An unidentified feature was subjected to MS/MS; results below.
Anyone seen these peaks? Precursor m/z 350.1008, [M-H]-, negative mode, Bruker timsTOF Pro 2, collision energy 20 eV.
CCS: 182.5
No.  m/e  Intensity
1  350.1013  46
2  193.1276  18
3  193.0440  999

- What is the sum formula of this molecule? C16H21N3O2S2
- What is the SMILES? Cc1sc2nc(CSC(C)C(=O)N3CCCC3)[nH]c(=O)c2c1C
